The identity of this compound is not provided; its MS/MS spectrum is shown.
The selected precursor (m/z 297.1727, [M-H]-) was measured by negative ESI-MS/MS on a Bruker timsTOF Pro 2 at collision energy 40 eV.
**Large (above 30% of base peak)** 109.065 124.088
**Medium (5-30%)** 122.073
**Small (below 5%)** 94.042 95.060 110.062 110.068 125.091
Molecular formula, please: C17H22N4O. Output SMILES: CCc1cc(NC(=O)NC2(C)Cc3ccccc3C2)n(C)n1.
